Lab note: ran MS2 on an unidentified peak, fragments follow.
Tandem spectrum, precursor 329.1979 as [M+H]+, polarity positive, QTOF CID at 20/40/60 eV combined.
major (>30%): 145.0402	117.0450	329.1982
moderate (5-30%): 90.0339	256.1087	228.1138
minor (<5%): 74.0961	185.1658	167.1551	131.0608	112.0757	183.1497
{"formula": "C18H24N4O2", "name": "1-(1H-indazole-4-carbonyl)-N-methyl-N-(propan-2-yl)piperidine-4-carboxamide", "smiles": "CC(C)N(C)C(=O)C1CCN(C(=O)c2cccc3[nH]ncc23)CC1"}
